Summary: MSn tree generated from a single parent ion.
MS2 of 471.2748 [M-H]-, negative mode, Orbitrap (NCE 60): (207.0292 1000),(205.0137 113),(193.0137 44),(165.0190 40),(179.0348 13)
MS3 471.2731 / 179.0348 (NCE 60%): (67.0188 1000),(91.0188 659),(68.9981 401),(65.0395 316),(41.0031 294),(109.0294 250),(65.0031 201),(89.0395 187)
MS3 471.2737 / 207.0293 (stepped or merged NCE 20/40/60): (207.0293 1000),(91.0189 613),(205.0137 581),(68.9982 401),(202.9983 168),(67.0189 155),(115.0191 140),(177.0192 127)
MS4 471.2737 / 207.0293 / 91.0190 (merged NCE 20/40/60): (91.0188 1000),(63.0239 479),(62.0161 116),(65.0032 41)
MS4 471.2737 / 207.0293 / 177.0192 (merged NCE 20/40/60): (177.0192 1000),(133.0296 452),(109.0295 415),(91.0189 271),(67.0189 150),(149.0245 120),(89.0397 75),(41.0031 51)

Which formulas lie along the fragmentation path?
C28H39O6-, minus C19H32O2 gives C9H7O4-
C28H39O6-, minus C18H32O gives C10H7O5-, minus CH2O gives C9H5O4-
Question: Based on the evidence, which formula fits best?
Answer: C28H40O6
Question: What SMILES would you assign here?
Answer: CC(C)CC(c1c(O)c(C=O)c(O)c(C=O)c1O)C1(C)CCC2C1C1C(CCC2(C)O)C1(C)C
